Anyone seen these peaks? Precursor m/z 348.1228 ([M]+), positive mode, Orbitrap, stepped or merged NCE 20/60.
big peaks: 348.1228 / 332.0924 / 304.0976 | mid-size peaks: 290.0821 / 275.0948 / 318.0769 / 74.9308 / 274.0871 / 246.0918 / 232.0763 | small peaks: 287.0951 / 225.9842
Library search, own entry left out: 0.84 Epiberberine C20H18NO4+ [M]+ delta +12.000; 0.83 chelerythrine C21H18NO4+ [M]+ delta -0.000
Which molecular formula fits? C21H18NO4+
Major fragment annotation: 332.0924 C20H14NO4+; 304.0976 C19H14NO3+; 290.0821 C18H12NO3+
Any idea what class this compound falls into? Quinolines and derivatives / Benzoquinolines
What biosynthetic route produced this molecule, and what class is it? Alkaloids / Tyrosine alkaloids / Isoquinoline alkaloids
Name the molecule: Nitidine
Propose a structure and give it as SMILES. COc1cc2c[n+](C)c3c4cc5c(cc4ccc3c2cc1OC)OCO5
Family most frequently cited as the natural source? Rutaceae
